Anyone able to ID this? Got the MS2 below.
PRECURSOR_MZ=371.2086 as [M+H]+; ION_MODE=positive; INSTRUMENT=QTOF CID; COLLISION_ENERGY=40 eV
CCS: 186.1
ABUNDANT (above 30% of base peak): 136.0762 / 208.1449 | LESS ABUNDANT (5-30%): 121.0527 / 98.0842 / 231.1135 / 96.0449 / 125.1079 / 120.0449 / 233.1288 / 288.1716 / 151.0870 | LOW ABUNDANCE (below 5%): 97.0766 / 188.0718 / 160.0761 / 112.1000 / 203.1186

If [M+H]+ is correct, the neutral compound is 371.2086 - 1.0073 = 370.2013 Da.
Tolerance 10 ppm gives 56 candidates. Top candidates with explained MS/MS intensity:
C13H26N10OS +0.4 ppm, 92%
C20H26N4O3 +2.2 ppm, 100%
C15H27ClN8O +4.6 ppm, 100%
C14H27N8O2P +5.0 ppm, 100%
C13H23FN10O2 +6.4 ppm, 100%
Candidate C20H26N4O3 preferred (+2.2 ppm, RDBE 10); candidates such as C15H27ClN8O achieve the same coverage only with more heteroatom kinds.
Explaining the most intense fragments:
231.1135 C13H15N2O2+, loss of C7H12N2O
208.1449 C11H18N3O+, loss of C9H9NO2
136.0762 C8H10NO+, loss of C12H17N3O2
125.1079 C7H13N2+, loss of C13H14N2O3
120.0449 C7H6NO+, loss of C13H21N3O2
98.0842 C5H10N2+, loss of C15H17N2O3
96.0449 C5H6NO+, loss of C15H21N3O2
The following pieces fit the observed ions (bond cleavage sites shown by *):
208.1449 *CC(*)N1CCN(Cc2cc(C)no2)CC1
136.0762 *CN(*)c1ccccc1OC
120.0449 *N(*)c1ccccc1OC
98.0842 *CN1CCN(*)CC1
Matched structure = 1-(2-methoxyphenyl)-3-{4-[(3-methyl-1,2-oxazol-5-yl)methyl]piperazin-1-yl}pyrrolidin-2-one, C20H26N4O3, Cc1cc(CN2CCN(C3CCN(c4ccccc4OC)C3=O)CC2)on1
